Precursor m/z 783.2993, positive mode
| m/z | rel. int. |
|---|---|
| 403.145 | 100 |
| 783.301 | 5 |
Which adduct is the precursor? [2M+Na]+. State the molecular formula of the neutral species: C19H22F2N2O4. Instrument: Bruker timsTOF Pro 2. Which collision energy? 20 eV. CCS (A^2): 250.9.
